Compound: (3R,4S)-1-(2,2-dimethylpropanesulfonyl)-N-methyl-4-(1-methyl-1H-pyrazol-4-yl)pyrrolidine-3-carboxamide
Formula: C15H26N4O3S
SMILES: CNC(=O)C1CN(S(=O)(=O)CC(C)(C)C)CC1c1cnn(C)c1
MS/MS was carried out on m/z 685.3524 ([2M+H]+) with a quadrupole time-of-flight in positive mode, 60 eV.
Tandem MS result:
mz	norm. int. [%]	annotation
209.1411	100	C10H17N4O+
178.0979	56	C9H12N3O+
180.1150	19
95.0606	9	C5H7N2+
Collision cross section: 258.1
